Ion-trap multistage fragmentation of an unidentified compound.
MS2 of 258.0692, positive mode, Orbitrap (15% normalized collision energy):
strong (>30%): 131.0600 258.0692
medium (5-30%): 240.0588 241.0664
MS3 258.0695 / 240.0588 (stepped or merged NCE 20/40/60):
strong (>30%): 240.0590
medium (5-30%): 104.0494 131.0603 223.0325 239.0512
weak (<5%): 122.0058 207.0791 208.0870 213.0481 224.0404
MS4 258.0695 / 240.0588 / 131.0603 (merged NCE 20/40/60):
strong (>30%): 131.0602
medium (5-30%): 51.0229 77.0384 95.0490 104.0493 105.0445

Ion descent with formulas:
C13H12N3OS+, minus H2O gives C13H10N3S+, minus C5H3NS gives C8H7N2+
1. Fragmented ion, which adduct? [M+H]+
2. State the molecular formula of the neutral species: C13H11N3OS
3. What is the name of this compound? (1Z)-2-(1H-benzimidazol-2-yl)-1-thien-2-ylethanone oxime
4. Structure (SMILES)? ON=C(Cc1nc2ccccc2[nH]1)c1cccs1
